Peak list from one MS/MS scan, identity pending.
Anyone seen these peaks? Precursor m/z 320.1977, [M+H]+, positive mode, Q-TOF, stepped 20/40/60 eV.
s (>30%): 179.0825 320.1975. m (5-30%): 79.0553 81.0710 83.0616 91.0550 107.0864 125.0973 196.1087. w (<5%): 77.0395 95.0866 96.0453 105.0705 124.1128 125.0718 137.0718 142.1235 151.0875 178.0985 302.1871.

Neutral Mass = 319.1896
Precursor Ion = C17H26N3O3+
Fragments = 196.1087 C9H14N3O2+, 179.0825 C9H11N2O2+, 79.0553 C6H7+
Formula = C17H25N3O3
Rdbe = 7
Groups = amide
Smiles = C1CC1c1noc(CCCC(=O)NC2CCCC3OCCC23)n1
